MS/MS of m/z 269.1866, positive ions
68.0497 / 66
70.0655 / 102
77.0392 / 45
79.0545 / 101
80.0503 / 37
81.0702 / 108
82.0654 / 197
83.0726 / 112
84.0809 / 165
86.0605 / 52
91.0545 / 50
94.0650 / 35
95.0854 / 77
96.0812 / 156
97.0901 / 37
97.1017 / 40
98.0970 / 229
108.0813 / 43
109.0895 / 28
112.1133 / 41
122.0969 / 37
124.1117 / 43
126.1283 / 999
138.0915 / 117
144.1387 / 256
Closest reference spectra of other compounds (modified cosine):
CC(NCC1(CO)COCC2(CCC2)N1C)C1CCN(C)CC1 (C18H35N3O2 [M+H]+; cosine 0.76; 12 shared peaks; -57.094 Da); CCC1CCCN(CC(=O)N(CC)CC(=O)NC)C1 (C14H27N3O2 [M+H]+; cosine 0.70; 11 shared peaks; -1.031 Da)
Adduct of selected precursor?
[M+H]+
What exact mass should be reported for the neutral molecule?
268.1787
From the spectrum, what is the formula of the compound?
C14H24N2O3
Structure, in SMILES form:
CC(=O)N1CC(C(=O)N2CCC(CO)(CCC)C2)C1
Which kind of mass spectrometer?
Bruker timsTOF Pro 2
Energy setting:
60 eV
CCS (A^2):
170.6
